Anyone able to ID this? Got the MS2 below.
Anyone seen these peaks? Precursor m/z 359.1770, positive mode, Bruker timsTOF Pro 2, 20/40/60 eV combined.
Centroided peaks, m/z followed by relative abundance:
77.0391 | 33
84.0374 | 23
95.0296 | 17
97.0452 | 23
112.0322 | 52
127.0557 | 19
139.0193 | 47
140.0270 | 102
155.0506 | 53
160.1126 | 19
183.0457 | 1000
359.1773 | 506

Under [M+H]+, neutral M equals 359.1770 - 1.0073 = 358.1697 Da.
Candidates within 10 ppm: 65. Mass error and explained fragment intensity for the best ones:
C13H23FN8OS -0.7 ppm, 100%
C20H23FN2O3 +1.3 ppm, 100%
C17H24F2N2O4 -1.9 ppm, 100%
C15H24ClFN6O +3.7 ppm, 100%
No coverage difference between C20H23FN2O3 and C17H24F2N2O4 was observed; formula = C20H23FN2O3 (+1.3 ppm, RDBE 10).
Interpreting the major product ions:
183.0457 C9H8FO3+, loss of C11H16N2
155.0506 C8H8FO2+, loss of C12H16N2O
140.0270 C7H5FO2+, loss of C13H19N2O
139.0193 C7H4FO2+, loss of C13H20N2O
112.0322 C6H5FO+, loss of C14H19N2O2
77.0391 C6H5+, loss of C14H19FN2O3; phenyl
Annotation: COc1cc(F)c(C(=O)NCC2Cc3ccccc3N(C)C2)cc1OC, C20H23FN2O3
